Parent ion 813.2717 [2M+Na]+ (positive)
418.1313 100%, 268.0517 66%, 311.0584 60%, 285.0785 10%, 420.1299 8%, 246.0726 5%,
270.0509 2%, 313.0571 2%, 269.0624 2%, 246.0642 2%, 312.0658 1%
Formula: C20H21N5O2S
Fragments: 285.0785 C12H14N4NaOS+, 268.0517 C12H11N3NaOS+
Groups: amide, imide, urea, thioether, benzene ring
Name: 1-benzyl-3-{2-[(4-ethyl-5-phenyl-4H-1,2,4-triazol-3-yl)sulfanyl]acetyl}urea
Smiles: CCn1c(SCC(=O)NC(=O)NCc2ccccc2)nnc1-c1ccccc1
Instrument: Bruker timsTOF Pro 2
Collision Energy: 40 eV
Ccs: 270.6
